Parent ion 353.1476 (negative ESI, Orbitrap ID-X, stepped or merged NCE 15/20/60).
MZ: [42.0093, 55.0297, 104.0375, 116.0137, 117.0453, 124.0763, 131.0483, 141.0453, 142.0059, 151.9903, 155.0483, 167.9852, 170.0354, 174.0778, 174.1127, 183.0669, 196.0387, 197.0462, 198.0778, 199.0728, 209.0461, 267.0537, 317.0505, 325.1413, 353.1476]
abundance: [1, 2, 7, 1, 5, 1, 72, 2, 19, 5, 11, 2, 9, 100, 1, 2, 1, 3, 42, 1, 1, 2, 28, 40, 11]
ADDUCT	[M-H]-
FORMULA	C16H18N8O2
SMILES	Cn1nnnc1-c1cccc(NC(=O)c2cn(CC3(C)COC3)nn2)c1
